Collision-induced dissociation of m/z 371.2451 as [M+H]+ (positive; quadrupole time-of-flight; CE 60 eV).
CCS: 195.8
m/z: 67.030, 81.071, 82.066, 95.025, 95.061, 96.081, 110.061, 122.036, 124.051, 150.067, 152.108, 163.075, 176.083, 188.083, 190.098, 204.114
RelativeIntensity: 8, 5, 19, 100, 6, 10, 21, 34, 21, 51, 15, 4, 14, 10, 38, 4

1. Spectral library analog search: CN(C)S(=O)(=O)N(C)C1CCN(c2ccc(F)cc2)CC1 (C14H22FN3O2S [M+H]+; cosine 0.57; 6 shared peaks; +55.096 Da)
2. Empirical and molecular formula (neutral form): C21H30N4O2
3. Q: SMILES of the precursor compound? O=C1CCC2CN(c3cncc(OC4CCCCC4)n3)CCC2N1C1CC1
4. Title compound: 6-[6-(cyclohexyloxy)pyrazin-2-yl]-1-cyclopropyl-decahydro-1,6-naphthyridin-2-one
